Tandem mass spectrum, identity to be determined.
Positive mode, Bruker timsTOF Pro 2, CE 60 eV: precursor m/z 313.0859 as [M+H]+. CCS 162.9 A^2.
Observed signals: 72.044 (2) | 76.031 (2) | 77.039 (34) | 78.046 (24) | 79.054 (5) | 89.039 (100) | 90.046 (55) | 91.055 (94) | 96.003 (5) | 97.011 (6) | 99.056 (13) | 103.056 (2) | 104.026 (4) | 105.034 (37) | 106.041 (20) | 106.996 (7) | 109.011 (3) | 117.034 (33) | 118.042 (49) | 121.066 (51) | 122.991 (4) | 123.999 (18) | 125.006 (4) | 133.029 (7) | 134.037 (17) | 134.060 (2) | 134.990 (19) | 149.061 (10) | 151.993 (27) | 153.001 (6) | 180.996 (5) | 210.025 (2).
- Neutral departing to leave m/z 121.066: C5H8N2O4S
- Key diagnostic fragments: 105.034 = benzoyl; 77.039 = phenyl
- Formula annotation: C13H16N2O5S
- Detected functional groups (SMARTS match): ester; lactam; methoxy; sulfonamide; benzene ring
- Best-matching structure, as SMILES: COC(=O)c1ccc(C)c(S(=O)(=O)N2CC(=O)N(C)C2)c1
